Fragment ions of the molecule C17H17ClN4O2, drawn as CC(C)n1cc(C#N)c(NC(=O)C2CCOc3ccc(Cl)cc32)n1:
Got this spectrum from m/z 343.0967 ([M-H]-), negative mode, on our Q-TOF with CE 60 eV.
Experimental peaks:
106.0278: 100%
167.0254: 33%
133.0147: 16% C5HN4O-
193.0057: 6% C10H6ClO2-
65.0152: 5%
167.0439: 4%
130.0433: 4%
157.0300: 3% C10H5O2-
134.0707: 2% C7H8N3-
